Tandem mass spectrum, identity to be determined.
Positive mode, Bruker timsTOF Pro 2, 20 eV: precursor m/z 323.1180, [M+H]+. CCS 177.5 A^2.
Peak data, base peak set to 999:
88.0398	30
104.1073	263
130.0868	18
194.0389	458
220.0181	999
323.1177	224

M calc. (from [M+H]+): 323.1180 - 1.0073 = 322.1107 Da
Elemental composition C14H18N4O3S (+2.4 ppm, RDBE 8), picked from 62 formulas within 10 ppm.
Fragment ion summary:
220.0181 C9H6N3O2S+, loss of C5H13NO
194.0389 C8H8N3OS+, loss of C6H11NO2
104.1073 C5H14NO+, loss of C9H5N3O2S
88.0398 C3H6NO2+, loss of C11H13N3OS
With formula C14H18N4O3S, the structure that explains the spectrum is CC(C)N(CCO)C(=O)Nc1nnc(C=Cc2ccco2)s1.
